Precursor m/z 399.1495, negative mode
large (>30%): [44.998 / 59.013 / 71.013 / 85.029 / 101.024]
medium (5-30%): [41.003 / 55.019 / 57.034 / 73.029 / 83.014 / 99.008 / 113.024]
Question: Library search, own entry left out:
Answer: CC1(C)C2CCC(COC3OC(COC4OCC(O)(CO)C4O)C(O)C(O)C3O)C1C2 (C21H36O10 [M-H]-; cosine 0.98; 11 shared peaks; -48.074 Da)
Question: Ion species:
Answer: [M+HCOO]-
Question: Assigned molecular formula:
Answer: C14H26O10
Question: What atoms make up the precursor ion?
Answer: C15H27O12-
Question: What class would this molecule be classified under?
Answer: Organooxygen compounds / Carbohydrates and carbohydrate conjugates
Question: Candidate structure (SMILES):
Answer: CCCOC1OC(CO)C(O)C(O)C1OC1OCC(O)C(O)C1O
Question: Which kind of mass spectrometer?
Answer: Orbitrap ID-X
Question: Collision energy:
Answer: NCE 60%
